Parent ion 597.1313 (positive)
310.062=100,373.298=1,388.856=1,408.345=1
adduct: [2M+Na]+
formula: C13H15ClFNO3
instrument: Bruker timsTOF Pro 2
collision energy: stepped 20/40/60 eV
ccs: 232.6
